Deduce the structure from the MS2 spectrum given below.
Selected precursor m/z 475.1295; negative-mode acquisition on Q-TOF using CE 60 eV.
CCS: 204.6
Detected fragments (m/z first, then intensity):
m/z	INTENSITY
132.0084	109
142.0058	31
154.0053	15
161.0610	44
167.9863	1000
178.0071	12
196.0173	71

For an [M+HCOO]- ion, the uncharged species has mass 475.1295 - 44.9982 = 430.1313 Da.
Formula: C22H23ClN2O5, +4.1 ppm, RDBE 12 (one of 238 candidates at 10 ppm).
Working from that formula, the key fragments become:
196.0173 C9H7ClNO2-, loss of C14H17NO5
167.9863 C7H3ClNO2-, loss of C16H21NO5
161.0610 C10H9O2-, loss of C13H15ClN2O5
142.0058 C6H5ClNO-, loss of C17H19NO6
132.0084 C7H2NO2-, loss of C16H22ClNO5
Spectrum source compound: CCOc1cc2c(cc1CNC(=O)CCn1c(=O)oc3cc(Cl)ccc31)OC(C)C2, C22H23ClN2O5.
